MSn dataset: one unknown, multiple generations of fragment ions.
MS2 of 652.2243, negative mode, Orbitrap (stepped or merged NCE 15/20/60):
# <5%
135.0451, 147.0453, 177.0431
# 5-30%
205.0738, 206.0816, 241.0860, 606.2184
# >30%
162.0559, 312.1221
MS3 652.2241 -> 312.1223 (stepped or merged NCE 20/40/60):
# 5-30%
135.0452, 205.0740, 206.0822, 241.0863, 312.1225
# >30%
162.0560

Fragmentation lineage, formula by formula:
C30H38NO15- -(C12H20O11)-> C18H18NO4-
1. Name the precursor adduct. [M+HCOO]-
2. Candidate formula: C29H37NO13
3. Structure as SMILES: CC(=O)N1CCc2ccc(O)c(OC3OC(COC4OCC(O)(CO)C4O)C(O)C(O)C3O)c2C1Cc1ccc(O)cc1
